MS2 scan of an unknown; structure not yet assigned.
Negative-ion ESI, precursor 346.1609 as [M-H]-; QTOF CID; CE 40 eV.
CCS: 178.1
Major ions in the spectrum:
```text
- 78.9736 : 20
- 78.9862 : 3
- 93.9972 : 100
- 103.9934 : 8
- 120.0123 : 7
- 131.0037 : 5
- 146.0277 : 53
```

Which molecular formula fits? C15H26FN3O3S. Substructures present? sulfonamide, urea, piperidine, pyrrolidine. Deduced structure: CS(=O)(=O)NC1CC(NC(=O)N2C3CCC2CC(CCF)C3)C1. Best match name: 3-(2-fluoroethyl)-N-(3-methanesulfonamidocyclobutyl)-8-azabicyclo[3.2.1]octane-8-carboxamide.
